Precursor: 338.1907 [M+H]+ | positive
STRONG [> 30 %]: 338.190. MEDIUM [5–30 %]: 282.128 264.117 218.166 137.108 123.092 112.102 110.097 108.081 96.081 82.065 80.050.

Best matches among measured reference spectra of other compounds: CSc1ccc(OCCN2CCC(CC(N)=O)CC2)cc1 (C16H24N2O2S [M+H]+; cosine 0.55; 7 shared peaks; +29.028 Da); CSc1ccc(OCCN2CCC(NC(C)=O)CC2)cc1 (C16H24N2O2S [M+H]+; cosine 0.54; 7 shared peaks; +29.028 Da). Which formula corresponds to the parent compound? C17H27N3O2S. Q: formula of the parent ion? C17H28N3O2S+. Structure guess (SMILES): CN1C2CCC1CN(c1ccc(S(=O)(=O)C(C)(C)C)nc1)CC2. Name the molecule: 9-methyl-3-[6-(2-methylpropane-2-sulfonyl)pyridin-3-yl]-3,9-diazabicyclo[4.2.1]nonane. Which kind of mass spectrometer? Bruker timsTOF Pro 2. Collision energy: 20/40/60 eV combined. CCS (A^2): 190.8.
